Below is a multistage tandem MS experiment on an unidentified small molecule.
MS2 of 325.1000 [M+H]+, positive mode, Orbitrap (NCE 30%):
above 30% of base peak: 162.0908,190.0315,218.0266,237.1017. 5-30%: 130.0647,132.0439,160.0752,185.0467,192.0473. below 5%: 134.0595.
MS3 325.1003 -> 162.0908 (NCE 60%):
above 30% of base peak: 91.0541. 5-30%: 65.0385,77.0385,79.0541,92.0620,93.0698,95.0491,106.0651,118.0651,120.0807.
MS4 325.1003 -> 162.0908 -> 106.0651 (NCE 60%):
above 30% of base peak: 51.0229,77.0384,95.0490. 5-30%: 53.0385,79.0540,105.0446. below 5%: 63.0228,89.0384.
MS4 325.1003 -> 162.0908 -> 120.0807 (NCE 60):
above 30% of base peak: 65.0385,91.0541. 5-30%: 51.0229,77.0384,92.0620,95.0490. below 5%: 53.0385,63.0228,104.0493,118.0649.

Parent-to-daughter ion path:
C18H17N2O2S+ -(C8H5NOS)-> C10H12NO+ -(C3H4O)-> C7H8N+
C18H17N2O2S+ -(C8H5NOS)-> C10H12NO+ -(C2H2O)-> C8H10N+
Question: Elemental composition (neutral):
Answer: C18H16N2O2S
Question: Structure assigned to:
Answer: 2,4'-dioxo-3'-(4-methylphenyl)-spiro[indoline-3,2'-[1,3]-thiazinane]
Question: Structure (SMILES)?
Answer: Cc1ccc(N2C(=O)CCSC23C(=O)Nc2ccccc23)cc1
